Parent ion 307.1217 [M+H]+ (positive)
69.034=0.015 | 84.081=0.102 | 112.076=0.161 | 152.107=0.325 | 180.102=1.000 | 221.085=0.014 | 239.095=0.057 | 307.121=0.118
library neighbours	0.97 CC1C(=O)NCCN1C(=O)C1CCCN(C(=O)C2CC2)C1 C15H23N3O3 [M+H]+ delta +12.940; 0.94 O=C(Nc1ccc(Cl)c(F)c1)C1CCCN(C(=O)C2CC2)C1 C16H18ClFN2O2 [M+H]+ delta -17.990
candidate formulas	C11H16F2N4O4 (+1.5 ppm), C14H18N4O2S (-2.0 ppm), C16H19ClN2O2 (+3.0 ppm), C8H20F2N4O4S (-9.5 ppm); 44 CHNOPSFCl formulas within 10 ppm
formula	C16H19ClN2O2
groups	amide, benzene ring, piperidine, aryl chloride
smiles	C1(C(=O)Nc2ccccc2Cl)CCCN(C(=O)C2CC2)C1
instrument	Bruker timsTOF Pro 2
collision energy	20 eV
ccs	169.7
